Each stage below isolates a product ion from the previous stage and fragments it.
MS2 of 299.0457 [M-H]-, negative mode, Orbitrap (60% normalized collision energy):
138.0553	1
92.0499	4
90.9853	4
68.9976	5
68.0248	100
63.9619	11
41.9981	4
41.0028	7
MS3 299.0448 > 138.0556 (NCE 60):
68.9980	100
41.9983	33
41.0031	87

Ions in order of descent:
C10H11N4O5S- -(C3H3N3O3S)-> C7H8NO2-
formula: C10H12N4O5S
name: Tazobactam
smiles: O=C1CC2N1C(C(=O)O)C(C)(Cn1ccnn1)S2(=O)=O
